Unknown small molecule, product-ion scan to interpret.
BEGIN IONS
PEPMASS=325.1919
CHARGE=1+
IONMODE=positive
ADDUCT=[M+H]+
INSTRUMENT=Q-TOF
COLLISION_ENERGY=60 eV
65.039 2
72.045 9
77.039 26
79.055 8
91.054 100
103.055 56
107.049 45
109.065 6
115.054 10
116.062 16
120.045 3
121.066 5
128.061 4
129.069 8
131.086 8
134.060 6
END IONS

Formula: C20H24N2O2
Smiles: CNC(=O)COc1ccccc1CNCC1(c2ccccc2)CC1
